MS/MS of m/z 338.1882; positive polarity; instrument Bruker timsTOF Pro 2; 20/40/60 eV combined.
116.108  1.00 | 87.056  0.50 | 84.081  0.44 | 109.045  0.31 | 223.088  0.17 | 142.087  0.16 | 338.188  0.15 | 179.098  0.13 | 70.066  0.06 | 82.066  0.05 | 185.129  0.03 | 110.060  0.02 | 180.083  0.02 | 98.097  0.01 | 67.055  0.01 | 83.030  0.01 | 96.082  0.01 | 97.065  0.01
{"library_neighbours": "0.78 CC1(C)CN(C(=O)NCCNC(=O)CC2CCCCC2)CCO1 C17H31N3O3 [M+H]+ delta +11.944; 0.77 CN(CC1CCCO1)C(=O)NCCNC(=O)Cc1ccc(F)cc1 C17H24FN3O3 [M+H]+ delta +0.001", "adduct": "[M+H]+", "formula": "C17H24FN3O3", "fragments": "116.108 C6H14NO+; 87.056 C3H7N2O+; 84.081 C5H10N+", "diagnostic_ions": "109.045 = fluorobenzyl; 84.081 = tetrahydropyridinium (piperidine type)", "groups": "amide; methoxy; urea; benzene ring; piperidine; aryl fluoride", "smiles": "COC1CCCN(C(=O)NCCNC(=O)Cc2ccc(F)cc2)C1"}
